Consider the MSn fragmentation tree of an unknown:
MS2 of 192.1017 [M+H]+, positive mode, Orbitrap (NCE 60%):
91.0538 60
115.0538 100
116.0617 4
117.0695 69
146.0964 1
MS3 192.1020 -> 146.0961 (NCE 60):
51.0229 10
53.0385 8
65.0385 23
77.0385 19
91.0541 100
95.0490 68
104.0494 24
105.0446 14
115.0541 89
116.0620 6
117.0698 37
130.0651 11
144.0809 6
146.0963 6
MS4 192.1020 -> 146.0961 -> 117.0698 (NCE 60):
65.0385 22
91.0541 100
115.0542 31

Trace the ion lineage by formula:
C11H14NO2+ -(CH2O2)-> C10H12N+ -(CH3N)-> C9H9+
1. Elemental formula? C11H13NO2
2. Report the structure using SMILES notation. O=C(O)CNC1Cc2ccccc2C1
